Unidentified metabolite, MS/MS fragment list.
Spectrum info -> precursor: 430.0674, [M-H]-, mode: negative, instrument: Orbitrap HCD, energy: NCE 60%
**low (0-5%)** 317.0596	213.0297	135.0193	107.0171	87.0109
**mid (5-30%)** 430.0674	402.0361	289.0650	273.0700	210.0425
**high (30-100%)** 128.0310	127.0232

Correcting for [M-H]-, the parent compound comes out at 430.0674 + 1.0073 = 431.0747 Da.
Formula: C20H15F2N3O4S, -1.1 ppm, RDBE 14 (one of 143 candidates at 5 ppm).
Fragment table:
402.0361 C18H10F2N3O4S-, loss of ethylene (C2H4)
317.0596 C15H13N2O4S-, loss of C5HF2N
289.0650 C14H13N2O3S-, loss of C6HF2NO
135.0193 C6H3N2O2-, loss of C14H11F2NO2S
128.0310 C6H4F2N-, loss of C14H10N2O4S
Fragment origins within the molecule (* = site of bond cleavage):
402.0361 *N1C(=O)c2cc(S(=O)(=O)Nc3cc(F)ccc3F)ccc2Oc2cccnc21
128.0310 *Nc1cc(F)ccc1F
Output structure CCN1C(=O)c2cc(S(=O)(=O)Nc3cc(F)ccc3F)ccc2Oc2cccnc21, formula C20H15F2N3O4S.
